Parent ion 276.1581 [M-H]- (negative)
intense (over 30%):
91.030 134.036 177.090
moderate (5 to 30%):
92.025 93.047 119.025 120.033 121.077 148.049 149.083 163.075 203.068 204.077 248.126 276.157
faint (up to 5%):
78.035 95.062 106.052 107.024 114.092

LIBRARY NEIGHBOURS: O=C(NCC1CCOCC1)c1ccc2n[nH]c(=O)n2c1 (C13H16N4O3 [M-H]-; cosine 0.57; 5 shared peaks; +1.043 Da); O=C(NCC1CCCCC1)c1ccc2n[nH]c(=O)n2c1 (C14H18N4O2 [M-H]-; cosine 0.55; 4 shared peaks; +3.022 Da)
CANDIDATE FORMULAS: C12H19N7O (+1.0 ppm), C10H24N5O2P (-5.0 ppm), C11H24ClN5O (-5.6 ppm), C7H19F4N7 (+5.7 ppm), C11H23N3O5 (+5.8 ppm); 12 CHNOPSFCl formulas within 10 ppm
FORMULA: C12H19N7O
FRAGMENTS: 204.077 C8H8N6O-, 177.090 C7H9N6-, 121.077 C7H9N2-
SMILES: CCN(CC(=O)NC(C)(C)C)c1ccc2nnnn2n1
INSTRUMENT: Bruker timsTOF Pro 2
COLLISION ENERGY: stepped 20/40/60 eV
CCS: 165.8
